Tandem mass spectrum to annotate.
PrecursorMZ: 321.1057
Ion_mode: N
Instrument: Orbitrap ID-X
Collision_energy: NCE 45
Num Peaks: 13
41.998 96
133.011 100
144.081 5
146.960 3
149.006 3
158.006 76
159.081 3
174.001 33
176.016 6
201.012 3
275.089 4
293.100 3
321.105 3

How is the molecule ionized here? [M-H]-. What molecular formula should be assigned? C19H18N2OS. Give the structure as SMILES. Cc1cc(C)c(C=NNC(=O)c2csc3ccccc23)c(C)c1.
